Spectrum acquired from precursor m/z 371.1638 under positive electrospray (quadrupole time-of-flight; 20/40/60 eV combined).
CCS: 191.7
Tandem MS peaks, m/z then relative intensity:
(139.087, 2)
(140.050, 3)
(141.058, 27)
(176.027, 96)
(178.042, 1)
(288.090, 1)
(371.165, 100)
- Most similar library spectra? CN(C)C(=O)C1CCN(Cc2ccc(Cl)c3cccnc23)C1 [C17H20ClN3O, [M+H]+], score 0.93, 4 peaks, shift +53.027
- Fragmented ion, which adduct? [M+H]+
- Neutral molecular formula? C20H23ClN4O
- How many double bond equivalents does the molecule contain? 11
- Predicted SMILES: C(O)Cn1nccc1C1CCN(Cc2cc(Cl)cc3cccnc23)CC1
